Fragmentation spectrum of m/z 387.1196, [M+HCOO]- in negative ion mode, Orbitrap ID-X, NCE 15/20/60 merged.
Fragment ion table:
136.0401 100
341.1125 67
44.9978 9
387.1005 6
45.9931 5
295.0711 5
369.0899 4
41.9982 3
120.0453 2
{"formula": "C18H18N2O5", "smiles": "CCOC(=O)C(Cc1ccc([N+](=O)[O-])cc1)NC(=O)c1ccccc1"}
